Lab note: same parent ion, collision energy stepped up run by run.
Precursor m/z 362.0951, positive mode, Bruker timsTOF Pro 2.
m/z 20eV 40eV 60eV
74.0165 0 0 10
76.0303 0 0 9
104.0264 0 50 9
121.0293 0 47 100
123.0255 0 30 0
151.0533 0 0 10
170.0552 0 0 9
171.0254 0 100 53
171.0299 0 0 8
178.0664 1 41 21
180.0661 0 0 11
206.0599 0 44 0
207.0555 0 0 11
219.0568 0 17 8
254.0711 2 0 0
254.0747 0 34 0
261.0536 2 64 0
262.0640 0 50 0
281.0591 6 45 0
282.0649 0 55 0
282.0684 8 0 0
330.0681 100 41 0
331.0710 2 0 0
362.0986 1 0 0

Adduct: [M+H]+
Formula: C17H13F2N3O4
Smiles: COC(=O)c1n[nH]c2ccc(NC(=O)c3ccc(OC(F)F)cc3)cc12
Name: methyl 5-[4-(difluoromethoxy)benzamido]-1H-indazole-3-carboxylate
